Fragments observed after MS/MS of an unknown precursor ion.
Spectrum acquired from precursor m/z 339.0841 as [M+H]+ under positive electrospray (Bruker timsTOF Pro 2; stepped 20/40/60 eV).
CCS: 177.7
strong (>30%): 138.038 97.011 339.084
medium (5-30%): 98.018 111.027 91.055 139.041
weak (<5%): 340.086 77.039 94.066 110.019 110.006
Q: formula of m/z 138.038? C7H8NS+
Elemental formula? C15H18N2O3S2
Structure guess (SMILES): COc1ccc(C)cc1S(=O)(=O)NCc1nc(C2CC2)cs1
